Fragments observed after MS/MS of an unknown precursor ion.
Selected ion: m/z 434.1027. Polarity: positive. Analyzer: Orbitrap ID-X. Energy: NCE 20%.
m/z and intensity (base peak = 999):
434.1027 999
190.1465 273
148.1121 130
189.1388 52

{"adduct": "[M+H]+", "formula": "C20H23N3O2S3", "smiles": "Cc1csc(-c2csc(S(=O)(=O)N3CCN(c4cccc(C)c4C)CC3)c2)n1", "name": "1-(2,3-DIMETHYLPHENYL)-4-{[4-(4-METHYL-1,3-THIAZOL-2-YL)THIOPHEN-2-YL]SULFONYL}PIPERAZINE"}
